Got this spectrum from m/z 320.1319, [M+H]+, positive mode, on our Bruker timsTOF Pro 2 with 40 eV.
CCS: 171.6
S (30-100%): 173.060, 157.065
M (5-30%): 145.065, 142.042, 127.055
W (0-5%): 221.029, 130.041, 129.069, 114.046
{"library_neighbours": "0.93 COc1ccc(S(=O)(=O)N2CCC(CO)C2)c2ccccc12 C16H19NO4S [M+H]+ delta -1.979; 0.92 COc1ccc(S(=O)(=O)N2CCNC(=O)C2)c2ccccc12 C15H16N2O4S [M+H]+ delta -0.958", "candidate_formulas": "C17H21NO3S (+1.3 ppm), C8H22ClN5O6 (-3.9 ppm), C14H19F2NO5 (+4.7 ppm), C10H24ClFN3O3P (+5.8 ppm), C13H17N7OS (+9.7 ppm); 40 CHNOPSFCl formulas within 10 ppm", "formula": "C17H21NO3S", "precursor_ion": "C17H22NO3S+", "fragments": "157.065 C11H9O+, 145.065 C10H9O+, 142.042 C10H6O+, 129.069 C10H9+, 127.055 C10H7+, 114.046 C9H6+", "smiles": "COc1ccc(S(=O)(=O)NC2CCCCC2)c2ccccc12"}
